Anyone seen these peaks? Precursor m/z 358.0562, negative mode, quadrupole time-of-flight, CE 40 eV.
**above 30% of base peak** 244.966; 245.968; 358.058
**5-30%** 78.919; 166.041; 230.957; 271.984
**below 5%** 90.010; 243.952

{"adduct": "[M-H]-", "formula": "C17H18BrN3O", "fragments": "271.984 C12H7BrN3-, 245.968 C10H5BrN3-, 230.957 C10H4BrN2-, 166.041 C10H4N3-, 78.919 Br-", "diagnostic_ions": "78.919 = bromide", "groups": "nitrile; benzene ring; pyridine; aryl bromide", "name": "8-bromo-4-[(2,2-dimethyloxan-4-yl)amino]quinoline-3-carbonitrile", "smiles": "CC1(C)CC(Nc2c(C#N)cnc3c(Br)cccc23)CCO1"}
